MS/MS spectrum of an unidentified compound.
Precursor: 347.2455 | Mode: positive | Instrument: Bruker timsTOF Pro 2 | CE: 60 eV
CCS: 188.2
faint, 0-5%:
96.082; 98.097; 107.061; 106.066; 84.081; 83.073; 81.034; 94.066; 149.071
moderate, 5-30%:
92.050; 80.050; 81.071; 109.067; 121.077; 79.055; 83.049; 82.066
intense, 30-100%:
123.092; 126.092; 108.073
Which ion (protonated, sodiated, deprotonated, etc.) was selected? [M+H]+. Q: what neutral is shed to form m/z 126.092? C12H19N3O. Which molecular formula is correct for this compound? C19H30N4O2. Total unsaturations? 7. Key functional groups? amide, urea, pyridine, piperidine. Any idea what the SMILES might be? Cc1ccc(N(C)C(=O)CC2CCCN(C(=O)NCC(C)C)C2)nc1.
